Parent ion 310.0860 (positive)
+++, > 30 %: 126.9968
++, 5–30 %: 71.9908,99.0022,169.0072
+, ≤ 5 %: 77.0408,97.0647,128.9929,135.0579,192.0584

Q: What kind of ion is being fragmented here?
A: [M+H-NH3]+
Q: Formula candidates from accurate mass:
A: C13H18N4O4S (+1.2 ppm), C10H16F2N4O6 (+4.5 ppm), C13H19ClN6S (-8.5 ppm); 64 CHNOPSFCl formulas within 10 ppm
Q: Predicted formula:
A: C13H18N4O4S
Q: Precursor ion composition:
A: C13H16N3O4S+
Q: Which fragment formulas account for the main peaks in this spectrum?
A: 169.0072 C6H5N2O2S+; 126.9968 C4H3N2OS+; 99.0022 C3H3N2S+
Q: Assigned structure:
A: CC(=O)Nc1nc(C(=O)NCC2(C(N)=O)CCOCC2)cs1
Q: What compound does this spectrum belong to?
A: N-[(4-carbamoyloxan-4-yl)methyl]-2-acetamido-1,3-thiazole-4-carboxamide
Q: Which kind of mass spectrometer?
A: Bruker timsTOF Pro 2
Q: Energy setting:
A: 60 eV
Q: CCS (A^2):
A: 169.4
